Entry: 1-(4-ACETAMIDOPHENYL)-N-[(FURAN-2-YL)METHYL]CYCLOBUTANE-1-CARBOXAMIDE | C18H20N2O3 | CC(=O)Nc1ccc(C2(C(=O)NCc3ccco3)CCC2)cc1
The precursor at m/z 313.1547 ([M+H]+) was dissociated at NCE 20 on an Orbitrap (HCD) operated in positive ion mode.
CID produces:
m/z: 81.0331 h: 40 annotation: C5H5O+; m/z: 140.0338 h: 3; m/z: 186.0910 h: 2 annotation: C12H12NO+; m/z: 188.1067 h: 100 annotation: C12H14NO+; m/z: 203.1178 h: 4 annotation: C12H15N2O+; m/z: 225.1023 h: 4 annotation: C14H13N2O+; m/z: 227.1178 h: 3 annotation: C14H15N2O+; m/z: 243.1128 h: 6 annotation: C14H15N2O2+; m/z: 245.1284 h: 35 annotation: C14H17N2O2+; m/z: 268.1332 h: 4; m/z: 313.1557 h: 4 annotation: C18H21N2O3+
